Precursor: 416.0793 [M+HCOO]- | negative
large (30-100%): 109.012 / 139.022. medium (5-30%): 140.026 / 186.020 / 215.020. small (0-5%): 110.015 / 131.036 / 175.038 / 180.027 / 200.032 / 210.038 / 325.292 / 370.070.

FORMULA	C17H16F3NO3S
GROUPS	amide; methoxy; benzene ring; thiophene; trifluoromethyl
SMILES	COc1ccc(CNC(=O)c2cc3c(s2)CCOC3)c(C(F)(F)F)c1
INSTRUMENT	Bruker timsTOF Pro 2
COLLISION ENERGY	40 eV
CCS	260.0
